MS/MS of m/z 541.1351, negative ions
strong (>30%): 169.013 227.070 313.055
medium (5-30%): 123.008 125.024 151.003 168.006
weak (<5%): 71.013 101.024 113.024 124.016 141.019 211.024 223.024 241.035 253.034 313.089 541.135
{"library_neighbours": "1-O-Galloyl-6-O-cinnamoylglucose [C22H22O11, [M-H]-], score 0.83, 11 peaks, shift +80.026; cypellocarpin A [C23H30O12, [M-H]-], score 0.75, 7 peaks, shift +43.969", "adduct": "[M-H]-", "candidate_formulas": "C27H26O12 (-0.1 ppm), C23H22F4N4O7 (-0.2 ppm), C22H27ClF4N2O7 (-3.5 ppm), C14H29Cl2F5N6O6 (-4.1 ppm); 331 CHNOPSFCl formulas within 5 ppm", "formula": "C27H26O12", "fragments": "313.055 C13H13O9-; 227.070 C14H11O3-; 169.013 C7H5O5-", "np_class": "Shikimates and Phenylpropanoids / Stilbenoids / Monomeric stilbenes", "name": "Resveratrol 4'-(6-galloylglucoside)", "smiles": "O=C(OCC1OC(Oc2ccc(C=Cc3cc(O)cc(O)c3)cc2)C(O)C(O)C1O)c1cc(O)c(O)c(O)c1", "reported_from": "Rheum palmatum, Rheum officinale", "instrument": "Orbitrap ID-X", "collision_energy": "NCE 45"}
